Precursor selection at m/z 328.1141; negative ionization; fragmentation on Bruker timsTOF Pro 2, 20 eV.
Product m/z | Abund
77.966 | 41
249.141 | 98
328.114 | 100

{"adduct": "[M-H]-", "formula": "C14H20FN3O3S", "groups": "amide, sulfonamide, benzene ring, piperidine, aryl fluoride", "smiles": "CC(NC(=O)C1CCN(S(N)(=O)=O)CC1)c1cccc(F)c1"}
